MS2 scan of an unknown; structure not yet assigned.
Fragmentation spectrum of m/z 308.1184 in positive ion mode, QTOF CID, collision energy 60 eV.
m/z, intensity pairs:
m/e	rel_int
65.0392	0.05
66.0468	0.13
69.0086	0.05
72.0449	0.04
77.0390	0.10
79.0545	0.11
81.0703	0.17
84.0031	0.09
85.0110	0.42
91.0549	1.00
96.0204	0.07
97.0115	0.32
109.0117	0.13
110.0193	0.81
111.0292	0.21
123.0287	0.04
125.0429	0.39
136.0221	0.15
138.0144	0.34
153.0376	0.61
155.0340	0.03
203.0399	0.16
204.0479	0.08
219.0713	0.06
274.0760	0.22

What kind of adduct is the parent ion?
[M+H]+
What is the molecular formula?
C13H17N5O2S
Output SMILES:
CNC(=O)Cn1cnc(NC(=O)c2ccc(C(C)C)s2)n1
